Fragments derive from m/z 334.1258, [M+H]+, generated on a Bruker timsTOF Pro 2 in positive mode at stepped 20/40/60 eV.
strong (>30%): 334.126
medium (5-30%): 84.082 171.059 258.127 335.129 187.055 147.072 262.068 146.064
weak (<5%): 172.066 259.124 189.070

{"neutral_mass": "333.1181", "precursor_ion": "C13H24N3O3S2+", "fragments": "258.127 C11H20N3O2S+; 187.055 C7H11N2O2S+; 171.059 C7H11N2OS+; 147.072 C6H13NOS+; 84.082 C5H10N+", "formula": "C13H23N3O3S2", "rdbe": "4", "groups": "sulfonamide; imidazole", "smiles": "CC(C)Cn1cnc(S(=O)(=O)N2CCS(=O)C(C)(C)C2)c1"}
